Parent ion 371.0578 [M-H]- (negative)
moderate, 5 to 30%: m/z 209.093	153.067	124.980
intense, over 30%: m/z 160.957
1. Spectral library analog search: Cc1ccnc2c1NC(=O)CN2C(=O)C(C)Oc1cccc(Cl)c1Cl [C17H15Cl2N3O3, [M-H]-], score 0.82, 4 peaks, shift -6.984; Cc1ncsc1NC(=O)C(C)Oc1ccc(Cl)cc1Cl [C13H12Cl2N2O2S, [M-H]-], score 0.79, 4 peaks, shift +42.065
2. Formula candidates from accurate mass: C19H13FO7 (+1.5 ppm), C16H18Cl2N2O4 (+1.9 ppm), C16H21O4PS2 (+8.6 ppm); 171 CHNOPSFCl formulas within 10 ppm
3. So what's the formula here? C16H18Cl2N2O4
4. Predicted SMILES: O(c1ccc(Cl)cc1Cl)C(C)C(=O)NC1CC(=O)N(C(C)C)C1=O
5. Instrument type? Bruker timsTOF Pro 2
6. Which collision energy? stepped 20/40/60 eV
7. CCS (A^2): 184.4
